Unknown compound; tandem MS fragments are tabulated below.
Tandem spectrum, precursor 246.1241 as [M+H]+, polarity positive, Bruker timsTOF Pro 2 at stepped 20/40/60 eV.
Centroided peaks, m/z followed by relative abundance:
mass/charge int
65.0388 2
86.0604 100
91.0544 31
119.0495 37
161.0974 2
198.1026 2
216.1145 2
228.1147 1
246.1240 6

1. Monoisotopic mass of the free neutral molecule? 245.1164
2. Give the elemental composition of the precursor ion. C13H16N3O2+
3. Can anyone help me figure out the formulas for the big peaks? 91.0544 C7H7+; 86.0604 C4H8NO+
4. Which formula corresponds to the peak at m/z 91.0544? C7H7+
5. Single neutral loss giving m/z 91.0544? C6H9N3O2
6. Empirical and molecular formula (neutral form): C13H15N3O2
7. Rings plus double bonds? 8
8. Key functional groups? secondary amine, benzene ring, morpholine
9. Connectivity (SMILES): Cc1cccc(-c2nc(C3COCCN3)no2)c1
10. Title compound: 3-[5-(3-methylphenyl)-1,2,4-oxadiazol-3-yl]morpholine
